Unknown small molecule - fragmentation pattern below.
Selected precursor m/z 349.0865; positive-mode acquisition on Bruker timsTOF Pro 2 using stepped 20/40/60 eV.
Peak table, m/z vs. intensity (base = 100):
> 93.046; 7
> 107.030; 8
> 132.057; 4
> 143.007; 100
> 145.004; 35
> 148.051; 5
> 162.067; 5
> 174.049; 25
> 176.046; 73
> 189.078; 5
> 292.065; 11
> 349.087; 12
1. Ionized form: [M+H]+
2. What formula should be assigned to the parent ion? C16H15ClFN4O2+
3. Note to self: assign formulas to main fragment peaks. 176.046 C8H6N3O2+; 174.049 C8H10ClFN+; 143.007 C7H5ClF+
4. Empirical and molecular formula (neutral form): C16H14ClFN4O2
5. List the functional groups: amide, benzene ring, pyridine, pyrazole, aryl fluoride, aryl chloride
6. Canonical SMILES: c12ncc(C(=O)N(C)Cc3ccc(Cl)c(F)c3)c(O)c1cnn2C
